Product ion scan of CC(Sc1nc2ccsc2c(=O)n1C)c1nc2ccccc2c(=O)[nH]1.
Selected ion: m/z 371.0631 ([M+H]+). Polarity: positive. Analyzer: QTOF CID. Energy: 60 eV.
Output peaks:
above 30% of base peak at m/z 92.0499 / 120.0449 / 130.0657 / 165.0124 / 173.0717.
5-30% at m/z 126.0013 / 147.0557 / 155.0610.
Ion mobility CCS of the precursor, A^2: 183.0
